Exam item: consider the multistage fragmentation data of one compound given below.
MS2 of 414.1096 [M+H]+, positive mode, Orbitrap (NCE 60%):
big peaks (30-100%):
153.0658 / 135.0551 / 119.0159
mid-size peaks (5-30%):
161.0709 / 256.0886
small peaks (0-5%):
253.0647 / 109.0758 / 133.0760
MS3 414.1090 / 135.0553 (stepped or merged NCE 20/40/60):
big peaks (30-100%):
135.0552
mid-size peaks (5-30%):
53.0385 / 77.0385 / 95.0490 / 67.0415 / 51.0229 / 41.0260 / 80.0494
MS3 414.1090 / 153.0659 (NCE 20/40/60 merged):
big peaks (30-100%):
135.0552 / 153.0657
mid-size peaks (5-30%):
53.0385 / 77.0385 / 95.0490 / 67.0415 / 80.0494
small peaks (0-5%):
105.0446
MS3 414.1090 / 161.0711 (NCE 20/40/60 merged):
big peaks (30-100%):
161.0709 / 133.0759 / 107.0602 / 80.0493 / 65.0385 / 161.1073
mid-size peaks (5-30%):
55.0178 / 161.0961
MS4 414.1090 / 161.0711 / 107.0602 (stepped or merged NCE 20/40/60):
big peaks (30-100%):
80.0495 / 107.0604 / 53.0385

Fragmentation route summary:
C18H19F3N3O3S+, minus C11H12F3NO2S gives C7H7N2O+
C18H19F3N3O3S+, minus C9H10F3NO2S gives C9H9N2O+, minus C3H2O gives C6H7N2+
Formula	C18H18F3N3O3S
Smiles	O=C(Nc1ccccc1C(F)(F)F)c1c2c(nn1C1CCS(=O)(=O)C1)CCC2
